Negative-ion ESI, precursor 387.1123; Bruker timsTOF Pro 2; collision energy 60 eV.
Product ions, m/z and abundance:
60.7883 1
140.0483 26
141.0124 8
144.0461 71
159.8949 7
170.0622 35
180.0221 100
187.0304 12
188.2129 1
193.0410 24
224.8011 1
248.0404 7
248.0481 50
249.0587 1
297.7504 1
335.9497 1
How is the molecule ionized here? [M+HCOO]-. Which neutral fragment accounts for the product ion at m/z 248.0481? C4H10FNO3. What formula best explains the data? C16H20ClFN2O3. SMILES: CNC(=O)CC1(O)CCCN(C(=O)c2ccc(C)c(Cl)c2F)C1.
